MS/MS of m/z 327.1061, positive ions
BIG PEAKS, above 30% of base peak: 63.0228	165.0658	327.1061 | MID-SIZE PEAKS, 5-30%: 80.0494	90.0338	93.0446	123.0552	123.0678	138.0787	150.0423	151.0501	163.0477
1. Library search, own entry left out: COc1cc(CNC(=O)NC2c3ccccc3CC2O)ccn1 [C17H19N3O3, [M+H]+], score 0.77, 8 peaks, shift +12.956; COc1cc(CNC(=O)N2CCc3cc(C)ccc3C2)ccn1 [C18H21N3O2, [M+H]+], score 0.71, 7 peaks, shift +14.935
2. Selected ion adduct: [M+H]+
3. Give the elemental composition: C14H13F3N4O2
4. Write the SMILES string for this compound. COc1cc(CNC(=O)c2cc(C(F)(F)F)nc(C)n2)ccn1
5. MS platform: Orbitrap ID-X, MSn scans merged into one pseudo-MS2
6. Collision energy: NCE 20/40/45/60 merged
